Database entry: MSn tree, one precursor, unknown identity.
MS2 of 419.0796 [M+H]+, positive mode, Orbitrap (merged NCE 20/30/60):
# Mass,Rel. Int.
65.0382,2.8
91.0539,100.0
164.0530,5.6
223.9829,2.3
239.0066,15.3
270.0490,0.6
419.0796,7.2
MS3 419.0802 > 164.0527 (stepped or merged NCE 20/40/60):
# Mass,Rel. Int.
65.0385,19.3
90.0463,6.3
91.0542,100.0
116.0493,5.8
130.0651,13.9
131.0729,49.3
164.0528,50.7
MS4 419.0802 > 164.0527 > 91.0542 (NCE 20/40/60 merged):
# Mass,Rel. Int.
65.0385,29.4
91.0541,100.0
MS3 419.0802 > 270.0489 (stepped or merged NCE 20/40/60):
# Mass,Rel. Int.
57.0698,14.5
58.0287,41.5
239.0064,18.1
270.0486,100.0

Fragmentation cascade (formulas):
C20H24BrN2OS+ -(C11H14BrNO)-> C9H10NS+ -(C2H3NS)-> C7H7+
Formula: C20H23BrN2OS
Smiles: CN(Cc1ccccc1)C(=S)NC(=O)c1ccc(C(C)(C)C)c(Br)c1
